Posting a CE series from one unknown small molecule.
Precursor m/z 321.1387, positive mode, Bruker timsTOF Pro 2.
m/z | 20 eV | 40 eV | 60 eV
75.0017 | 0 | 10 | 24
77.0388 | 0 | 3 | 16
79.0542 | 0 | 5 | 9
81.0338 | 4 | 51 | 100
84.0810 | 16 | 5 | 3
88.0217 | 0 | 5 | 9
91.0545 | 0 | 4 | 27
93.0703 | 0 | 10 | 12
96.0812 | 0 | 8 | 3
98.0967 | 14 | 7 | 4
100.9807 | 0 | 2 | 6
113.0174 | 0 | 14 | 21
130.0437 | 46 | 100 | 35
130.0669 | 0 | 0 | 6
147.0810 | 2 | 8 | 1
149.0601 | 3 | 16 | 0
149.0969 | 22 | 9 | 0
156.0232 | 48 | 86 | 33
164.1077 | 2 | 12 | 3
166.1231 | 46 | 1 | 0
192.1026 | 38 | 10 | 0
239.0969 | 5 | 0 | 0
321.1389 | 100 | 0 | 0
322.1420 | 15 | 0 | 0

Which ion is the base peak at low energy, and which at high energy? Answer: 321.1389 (C15H21N4O2S+) and 81.0338 (C5H5O+), respectively.
- Ionization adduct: [M+H]+
- Peak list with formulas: 192.1026 C11H14NO2+, 166.1231 C10H16NO+, 164.1077 C10H14NO+, 156.0232 C5H6N3OS+, 149.0969 C10H13O+, 149.0601 C9H9O2+, 130.0437 C4H8N3S+, 113.0174 C4H5N2S+
- What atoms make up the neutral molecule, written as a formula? C15H20N4O2S
- Best-matching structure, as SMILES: CCc1nnc(NC(=O)N2CCC(C)CC2c2ccco2)s1
